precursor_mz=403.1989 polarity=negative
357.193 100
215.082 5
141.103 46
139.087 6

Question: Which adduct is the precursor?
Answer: [M+HCOO]-
Question: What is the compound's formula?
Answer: C19H26N4O3
Question: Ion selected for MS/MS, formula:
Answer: C20H27N4O5-
Question: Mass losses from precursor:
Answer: CH2O2 (formic acid from the adduct) to 357.193
Question: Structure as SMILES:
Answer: CC(=O)NC1CCCN(C(=O)NC2CC(C)N(c3ccccc3)C2=O)C1
Question: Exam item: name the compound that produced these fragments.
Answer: 3-acetamido-N-(5-methyl-2-oxo-1-phenylpyrrolidin-3-yl)piperidine-1-carboxamide
Question: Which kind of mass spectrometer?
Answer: Bruker timsTOF Pro 2
Question: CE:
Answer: 20/40/60 eV combined
Question: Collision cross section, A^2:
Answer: 200.6
